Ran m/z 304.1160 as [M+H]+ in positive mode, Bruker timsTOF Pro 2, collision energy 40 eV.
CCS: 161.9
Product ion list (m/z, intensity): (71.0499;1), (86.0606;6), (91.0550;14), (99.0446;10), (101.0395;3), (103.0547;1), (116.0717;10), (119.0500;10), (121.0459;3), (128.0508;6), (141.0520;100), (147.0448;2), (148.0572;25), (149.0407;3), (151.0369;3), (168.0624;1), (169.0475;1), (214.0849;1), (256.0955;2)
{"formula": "C14H16F3NO3", "smiles": "CC1(C(=O)NC(CO)c2ccccc2C(F)(F)F)COC1"}
